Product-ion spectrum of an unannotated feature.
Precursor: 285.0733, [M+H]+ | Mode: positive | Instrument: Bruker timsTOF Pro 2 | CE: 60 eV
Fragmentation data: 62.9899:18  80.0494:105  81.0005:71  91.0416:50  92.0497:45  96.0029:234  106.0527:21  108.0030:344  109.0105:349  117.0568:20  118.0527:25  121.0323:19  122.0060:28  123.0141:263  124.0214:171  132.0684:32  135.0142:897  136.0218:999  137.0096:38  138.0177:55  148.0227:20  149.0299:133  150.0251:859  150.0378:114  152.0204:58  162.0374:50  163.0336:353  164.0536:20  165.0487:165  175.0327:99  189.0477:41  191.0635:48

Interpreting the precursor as [M+H]+ gives M = 285.0733 - 1.0073, i.e. 284.0660 Da.
Even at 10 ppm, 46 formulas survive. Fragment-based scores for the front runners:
C10H10F2N6S +1.6 ppm, 97%
C7H11F3N6OS -2.4 ppm, 97%
C12H16N2O2S2 +2.5 ppm, 99%
C10H18FO4PS +4.5 ppm, 45%
C9H15ClF2N4S -4.9 ppm, 49%
C12H16N2O2S2 and C10H10F2N6S tie on the fragments. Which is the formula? C12H16N2O2S2 (+2.5 ppm, RDBE 6).
Assign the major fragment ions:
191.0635 C10H11N2S+, loss of C2H6O2S
175.0327 C9H7N2S+, loss of C3H10O2S
165.0487 C8H9N2S+, loss of C4H8O2S
163.0336 C8H7N2S+, loss of C4H10O2S
162.0374 C9H8NS+, loss of C3H9NO2S
150.0251 C7H6N2S+, loss of C5H11O2S
136.0218 C7H6NS+, loss of C5H11NO2S
135.0142 C7H5NS+, loss of C5H12NO2S
81.0005 CH5O2S+, loss of C11H12N2S
Final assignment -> N-(1-methanesulfonylpropan-2-yl)-N-methyl-1,3-benzothiazol-2-amine, C12H16N2O2S2, c1cccc2nc(N(C)C(C)CS(C)(=O)=O)sc12
